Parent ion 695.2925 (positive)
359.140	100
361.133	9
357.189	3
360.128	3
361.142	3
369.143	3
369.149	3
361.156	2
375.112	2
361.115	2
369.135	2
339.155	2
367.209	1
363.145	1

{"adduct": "[2M+Na]+", "formula": "C17H24N2O3S", "precursor_ion": "C34H48N4NaO6S2+", "instrument": "Bruker timsTOF Pro 2", "collision_energy": "20 eV", "ccs": "252.6"}
